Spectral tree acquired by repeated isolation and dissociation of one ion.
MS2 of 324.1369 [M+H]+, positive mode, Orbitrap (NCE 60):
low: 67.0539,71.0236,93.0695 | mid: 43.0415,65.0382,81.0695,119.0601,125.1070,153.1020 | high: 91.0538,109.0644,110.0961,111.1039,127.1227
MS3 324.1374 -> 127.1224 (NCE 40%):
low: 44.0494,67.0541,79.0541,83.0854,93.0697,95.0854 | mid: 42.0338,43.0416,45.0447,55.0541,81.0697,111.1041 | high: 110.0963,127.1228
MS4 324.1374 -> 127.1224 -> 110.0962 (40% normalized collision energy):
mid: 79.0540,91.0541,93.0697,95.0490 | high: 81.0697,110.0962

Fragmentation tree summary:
C15H22N3O3S+ -(C8H7NO3S)-> C7H15N2+ -(H3N)-> C7H12N+
{"formula": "C15H21N3O3S", "class": "Benzenoids > Benzene and substituted derivatives > Benzenesulfonamides", "smiles": "Cc1ccc(S(=O)(=O)NC(=O)NN2CC3CCCC3C2)cc1", "name": "gliclazide"}
